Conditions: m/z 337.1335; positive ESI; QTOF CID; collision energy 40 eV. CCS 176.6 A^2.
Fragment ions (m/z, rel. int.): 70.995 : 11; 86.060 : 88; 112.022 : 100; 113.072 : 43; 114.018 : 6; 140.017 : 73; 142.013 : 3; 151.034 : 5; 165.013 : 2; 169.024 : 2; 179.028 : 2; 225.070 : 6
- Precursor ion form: [M+H]+
- Which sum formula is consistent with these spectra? C15H20N4O3S
- Equivalents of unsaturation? 8
- Enter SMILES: Cc1nc(CC(=O)N2CCOCC2c2nnc(C(C)C)o2)cs1
